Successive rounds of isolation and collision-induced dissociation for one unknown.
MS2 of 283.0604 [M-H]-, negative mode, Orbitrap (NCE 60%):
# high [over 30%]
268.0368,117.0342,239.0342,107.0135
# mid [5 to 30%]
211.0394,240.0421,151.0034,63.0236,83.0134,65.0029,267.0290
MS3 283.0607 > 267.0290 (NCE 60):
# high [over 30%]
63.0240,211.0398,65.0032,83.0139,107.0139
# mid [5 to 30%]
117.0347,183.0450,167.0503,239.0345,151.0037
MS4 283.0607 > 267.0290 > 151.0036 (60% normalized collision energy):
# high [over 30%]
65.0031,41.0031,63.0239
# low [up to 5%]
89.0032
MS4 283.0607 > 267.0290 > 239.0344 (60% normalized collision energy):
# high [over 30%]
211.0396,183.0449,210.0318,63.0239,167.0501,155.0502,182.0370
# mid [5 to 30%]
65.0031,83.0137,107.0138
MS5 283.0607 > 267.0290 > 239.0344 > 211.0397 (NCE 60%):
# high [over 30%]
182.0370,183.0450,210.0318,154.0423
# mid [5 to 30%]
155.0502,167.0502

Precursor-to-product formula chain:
C16H11O5- -(CH4)-> C15H7O5- -(CO)-> C14H7O4- -(CO)-> C13H7O3-
formula	C16H12O5
class	Flavonoids / O-methylated flavonoids
name	Genkwanin
smiles	COc1cc(O)c2c(=O)cc(-c3ccc(O)cc3)oc2c1
reported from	Salvia rosmarinus, Daphne genkwa, Salvia yosgadensis, Salvia stenophylla and 88 more
